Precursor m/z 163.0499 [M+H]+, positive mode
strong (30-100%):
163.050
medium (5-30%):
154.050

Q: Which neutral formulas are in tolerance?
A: C8H6N2O2 (-1.9 ppm)
Q: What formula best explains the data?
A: C8H6N2O2
Q: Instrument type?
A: Orbitrap ID-X
Q: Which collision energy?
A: NCE 20
